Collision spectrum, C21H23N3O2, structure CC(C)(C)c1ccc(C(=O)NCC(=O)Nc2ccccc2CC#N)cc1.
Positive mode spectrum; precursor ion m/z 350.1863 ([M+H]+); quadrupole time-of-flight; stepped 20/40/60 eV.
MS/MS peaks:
mz,intensity,formula
161.097,999,C11H13O+
218.118,277,C13H16NO2+
146.073,90,
118.078,87,C9H10+
105.071,69,
91.055,53,C7H7+
133.077,42,C8H9N2+
133.102,39,C10H13+
190.123,27,C12H16NO+
Collision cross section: 191.1
